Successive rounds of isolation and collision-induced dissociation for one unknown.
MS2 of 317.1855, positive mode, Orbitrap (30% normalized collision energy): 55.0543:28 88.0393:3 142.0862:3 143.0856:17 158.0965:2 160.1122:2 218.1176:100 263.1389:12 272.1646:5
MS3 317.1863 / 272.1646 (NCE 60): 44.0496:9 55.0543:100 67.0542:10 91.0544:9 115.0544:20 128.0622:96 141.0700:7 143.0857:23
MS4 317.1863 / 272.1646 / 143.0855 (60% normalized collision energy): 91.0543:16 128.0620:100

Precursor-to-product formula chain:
C18H25N2O3+, minus CH3NO gives C17H22NO2+, minus C6H11NO2 gives C11H11+
- The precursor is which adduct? [M+H]+
- Identify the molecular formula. C18H24N2O3
- Molecular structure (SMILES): NC(=O)C1(c2ccccc2)CCN(C(=O)COCC2CC2)CC1
